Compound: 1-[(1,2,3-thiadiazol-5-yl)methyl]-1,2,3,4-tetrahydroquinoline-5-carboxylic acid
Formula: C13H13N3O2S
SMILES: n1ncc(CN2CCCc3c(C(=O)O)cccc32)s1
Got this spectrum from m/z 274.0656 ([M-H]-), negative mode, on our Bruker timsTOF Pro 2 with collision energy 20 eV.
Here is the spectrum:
+++ (> 30 %): 130.0659	174.0493	200.0546	202.0703	274.0672
++ (5–30 %): 144.0818	168.0816	230.0759
CCS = 167.5
